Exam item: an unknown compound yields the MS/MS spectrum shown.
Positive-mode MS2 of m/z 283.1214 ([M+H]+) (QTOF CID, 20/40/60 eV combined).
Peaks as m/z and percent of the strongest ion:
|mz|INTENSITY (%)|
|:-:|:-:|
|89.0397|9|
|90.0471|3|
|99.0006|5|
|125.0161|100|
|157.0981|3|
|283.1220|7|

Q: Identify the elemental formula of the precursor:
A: C14H20ClN2O2+
Q: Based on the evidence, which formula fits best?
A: C14H19ClN2O2
Q: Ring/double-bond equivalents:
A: 6
Q: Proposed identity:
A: 2-[(2-chlorophenyl)methoxy]-1-(2-methylpiperazin-1-yl)ethan-1-one
Q: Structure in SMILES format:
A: CC1CNCCN1C(=O)COCc1ccccc1Cl
